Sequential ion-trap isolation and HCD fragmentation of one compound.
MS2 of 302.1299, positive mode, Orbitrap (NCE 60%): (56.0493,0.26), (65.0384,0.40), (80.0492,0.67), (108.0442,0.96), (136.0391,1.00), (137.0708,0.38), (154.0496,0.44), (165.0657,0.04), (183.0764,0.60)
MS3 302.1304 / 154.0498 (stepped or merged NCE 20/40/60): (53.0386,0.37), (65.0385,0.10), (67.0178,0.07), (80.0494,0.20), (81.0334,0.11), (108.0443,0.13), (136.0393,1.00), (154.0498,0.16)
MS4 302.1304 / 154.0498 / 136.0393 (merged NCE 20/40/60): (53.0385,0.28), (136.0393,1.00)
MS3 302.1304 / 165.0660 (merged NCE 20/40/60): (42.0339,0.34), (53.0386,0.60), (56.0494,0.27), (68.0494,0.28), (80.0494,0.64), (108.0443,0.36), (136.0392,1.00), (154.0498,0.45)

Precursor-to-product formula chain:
C16H17FN3O2+, minus C8H8FN gives C8H9N2O2+
- Which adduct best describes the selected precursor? [M+H]+
- Give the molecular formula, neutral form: C16H16FN3O2
- Structure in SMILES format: Cc1nn(C)c(=O)c(C(=O)N2CCc3cccc(F)c32)c1C
